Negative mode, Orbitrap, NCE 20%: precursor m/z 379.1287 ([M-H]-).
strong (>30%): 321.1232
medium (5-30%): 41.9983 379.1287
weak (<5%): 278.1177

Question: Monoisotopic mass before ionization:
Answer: 380.1372
Question: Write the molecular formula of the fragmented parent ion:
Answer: C21H19N2O5-
Question: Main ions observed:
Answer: 321.1232 C19H17N2O3-; 278.1177 C18H16NO2-; 41.9983 CNO-
Question: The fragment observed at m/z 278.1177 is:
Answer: C18H16NO2-
Question: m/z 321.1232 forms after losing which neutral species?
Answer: C2H2O2
Question: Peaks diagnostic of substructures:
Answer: 41.9983 = cyanate
Question: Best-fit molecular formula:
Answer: C21H20N2O5
Question: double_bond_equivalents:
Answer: 13
Question: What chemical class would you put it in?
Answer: Phenoxyacetic acid derivatives
Question: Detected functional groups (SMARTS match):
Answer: carboxylic acid; amide; ketone; benzene ring; indole
Question: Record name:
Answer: Varespladib
Question: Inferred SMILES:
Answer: C(=O)(C(N)=O)c1c(CC)n(Cc2ccccc2)c2cccc(OCC(=O)O)c12
